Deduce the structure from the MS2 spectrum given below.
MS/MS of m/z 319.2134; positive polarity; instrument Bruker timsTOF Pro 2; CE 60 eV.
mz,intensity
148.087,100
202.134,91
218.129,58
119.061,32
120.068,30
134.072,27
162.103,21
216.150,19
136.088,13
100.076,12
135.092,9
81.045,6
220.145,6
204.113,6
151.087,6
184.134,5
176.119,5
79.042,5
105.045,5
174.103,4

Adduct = [M+H]+
Formula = C17H26N4O2
Groups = alcohol; tertiary amine; aniline nitrogen; piperidine; morpholine; pyrimidine
Smiles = OC1(CN2CCOCC2)CCN(c2ccnc(C3CC3)n2)CC1
Name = 1-(2-cyclopropylpyrimidin-4-yl)-4-[(morpholin-4-yl)methyl]piperidin-4-ol
